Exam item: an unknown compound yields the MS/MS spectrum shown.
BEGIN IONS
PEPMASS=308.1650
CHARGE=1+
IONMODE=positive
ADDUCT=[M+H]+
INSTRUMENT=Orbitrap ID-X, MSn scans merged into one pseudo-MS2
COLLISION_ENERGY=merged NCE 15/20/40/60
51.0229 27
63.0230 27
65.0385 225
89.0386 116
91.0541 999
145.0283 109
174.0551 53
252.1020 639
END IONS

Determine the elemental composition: C20H21NO2
Inferred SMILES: CC(C)(C)N(Cc1ccccc1)C(=O)c1cc2ccccc2o1
